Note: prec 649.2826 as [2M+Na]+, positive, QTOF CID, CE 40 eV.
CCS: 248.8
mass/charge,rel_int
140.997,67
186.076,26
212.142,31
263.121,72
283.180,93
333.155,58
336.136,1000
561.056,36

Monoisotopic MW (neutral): 313.1460
Give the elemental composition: C14H23N3O3S
Structure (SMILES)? Cc1c(C(=O)NCC(C)(C)C)cnn1C1CCS(=O)(=O)C1
